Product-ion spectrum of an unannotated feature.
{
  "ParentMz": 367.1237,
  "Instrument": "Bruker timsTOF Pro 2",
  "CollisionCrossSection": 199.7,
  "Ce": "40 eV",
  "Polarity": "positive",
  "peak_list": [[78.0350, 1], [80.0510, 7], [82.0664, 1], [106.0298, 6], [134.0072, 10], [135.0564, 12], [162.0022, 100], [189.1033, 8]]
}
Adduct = [M+H]+
Formula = C19H18N4O2S
Smiles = O=C(NC1CCN(C(=O)c2ccncc2)CC1)c1ccc2ncsc2c1
